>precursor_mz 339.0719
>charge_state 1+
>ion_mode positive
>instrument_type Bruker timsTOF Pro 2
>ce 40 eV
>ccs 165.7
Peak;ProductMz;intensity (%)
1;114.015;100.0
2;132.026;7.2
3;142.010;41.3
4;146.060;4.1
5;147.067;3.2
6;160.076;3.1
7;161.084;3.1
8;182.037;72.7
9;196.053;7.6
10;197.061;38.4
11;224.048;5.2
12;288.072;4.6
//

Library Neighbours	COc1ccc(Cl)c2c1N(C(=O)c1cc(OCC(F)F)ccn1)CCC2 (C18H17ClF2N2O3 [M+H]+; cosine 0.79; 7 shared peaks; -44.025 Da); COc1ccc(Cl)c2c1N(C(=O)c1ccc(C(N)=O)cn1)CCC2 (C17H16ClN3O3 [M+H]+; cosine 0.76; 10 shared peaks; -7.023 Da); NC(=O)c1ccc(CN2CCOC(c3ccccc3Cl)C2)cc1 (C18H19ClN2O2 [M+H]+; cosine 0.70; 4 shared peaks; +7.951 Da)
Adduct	[M+H]+
Neutral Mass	338.0634
Formula	C16H13ClF2N2O2
Fragments	224.048 C11H11ClNO2+, 196.053 C10H11ClNO+, 182.037 C9H9ClNO+, 142.010 C6H2F2NO+, 114.015 C5H2F2N+
Name	5-chloro-1-(3,5-difluoropyridine-2-carbonyl)-8-methoxy-1,2,3,4-tetrahydroquinoline
Smiles	COc1ccc(Cl)c2c1N(C(=O)c1ncc(F)cc1F)CCC2
